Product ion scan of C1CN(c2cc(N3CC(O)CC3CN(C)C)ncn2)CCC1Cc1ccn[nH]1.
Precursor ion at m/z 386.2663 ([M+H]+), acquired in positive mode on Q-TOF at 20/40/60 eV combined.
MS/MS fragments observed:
mass/charge | I(rel)
--- | ---
177.090 | 4
189.114 | 4
205.109 | 13
231.125 | 3
245.141 | 2
259.157 | 6
271.167 | 2
283.167 | 3
313.203 | 6
323.199 | 5
341.209 | 100
386.267 | 71
